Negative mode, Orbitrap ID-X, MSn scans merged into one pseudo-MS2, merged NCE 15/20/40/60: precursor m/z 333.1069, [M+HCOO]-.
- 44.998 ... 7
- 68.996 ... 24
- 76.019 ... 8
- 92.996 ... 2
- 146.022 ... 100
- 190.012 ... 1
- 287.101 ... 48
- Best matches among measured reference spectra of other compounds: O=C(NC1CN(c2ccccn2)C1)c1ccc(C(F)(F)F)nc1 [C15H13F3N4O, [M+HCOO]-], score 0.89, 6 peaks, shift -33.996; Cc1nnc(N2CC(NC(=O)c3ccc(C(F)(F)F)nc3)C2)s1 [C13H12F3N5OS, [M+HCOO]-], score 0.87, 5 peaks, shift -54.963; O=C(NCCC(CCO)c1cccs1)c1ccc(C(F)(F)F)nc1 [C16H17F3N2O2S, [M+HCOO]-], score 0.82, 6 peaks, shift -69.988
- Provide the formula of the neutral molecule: C13H15F3N2O2
- Determine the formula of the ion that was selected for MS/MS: C14H16F3N2O4-
- Functional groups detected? amide, pyridine, trifluoromethyl
- Candidate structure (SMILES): O=C(NCC1CCCOC1)c1ccc(C(F)(F)F)nc1
